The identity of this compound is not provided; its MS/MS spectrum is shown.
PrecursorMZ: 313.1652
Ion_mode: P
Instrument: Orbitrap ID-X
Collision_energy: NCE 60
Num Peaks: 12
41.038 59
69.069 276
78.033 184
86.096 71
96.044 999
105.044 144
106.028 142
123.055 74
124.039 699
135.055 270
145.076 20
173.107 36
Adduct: [M+H]+
Formula: C17H20N4O2
Smiles: O=C(NCCCCCNC(=O)c1ccccn1)c1ccccn1
